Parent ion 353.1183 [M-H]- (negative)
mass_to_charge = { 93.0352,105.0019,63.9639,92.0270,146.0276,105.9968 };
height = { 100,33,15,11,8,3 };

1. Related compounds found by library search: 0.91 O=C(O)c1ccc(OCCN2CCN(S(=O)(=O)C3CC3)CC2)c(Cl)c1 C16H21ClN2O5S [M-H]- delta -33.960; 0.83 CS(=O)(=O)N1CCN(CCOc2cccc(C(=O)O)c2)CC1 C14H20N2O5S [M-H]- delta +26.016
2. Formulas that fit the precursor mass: C16H22N2O5S (+1.8 ppm), C13H21ClF2N4O3 (-4.1 ppm), C11H23ClN6O3S (+4.2 ppm); 91 CHNOPSFCl formulas within 10 ppm
3. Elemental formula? C16H22N2O5S
4. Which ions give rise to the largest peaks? 105.0019 C3H5O2S-, 93.0352 C6H5O-, 63.9639 O2S-
5. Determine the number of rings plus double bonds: 7
6. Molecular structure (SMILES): O=C(O)c1cccc(OCCN2CCN(S(=O)(=O)C3CC3)CC2)c1
7. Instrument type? Bruker timsTOF Pro 2
8. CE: 60 eV
9. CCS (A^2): 175.7
